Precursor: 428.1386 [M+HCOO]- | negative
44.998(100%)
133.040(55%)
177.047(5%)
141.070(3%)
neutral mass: 383.1401
formula: C21H22ClN3O2
fragments: 133.040 C7H5N2O-
smiles: O=C(NCCn1cc(-c2ccco2)cn1)C1(c2ccc(Cl)cc2)CCCC1
instrument: Orbitrap ID-X
collision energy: NCE 60%
